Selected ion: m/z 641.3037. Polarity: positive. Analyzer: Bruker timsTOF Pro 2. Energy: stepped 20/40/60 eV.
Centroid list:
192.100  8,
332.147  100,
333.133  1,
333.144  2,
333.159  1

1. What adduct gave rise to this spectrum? [2M+Na]+
2. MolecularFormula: C16H23NO5
3. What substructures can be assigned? carboxylic acid; amide; furan
4. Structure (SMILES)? CCOC1CC(NC(=O)c2ccoc2CC)(C(=O)O)C1(C)C
